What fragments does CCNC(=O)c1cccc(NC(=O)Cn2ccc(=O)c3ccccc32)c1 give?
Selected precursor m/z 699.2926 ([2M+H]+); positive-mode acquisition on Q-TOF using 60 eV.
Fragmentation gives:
{"mz_values": [132.045, 277.099, 305.093, 350.151],
 "intensity_values": [5, 8, 50, 100],
 "label": ["C8H6NO+", "C17H13N2O2+", "C18H13N2O3+", "C20H20N3O3+"]}
CCS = 253.6
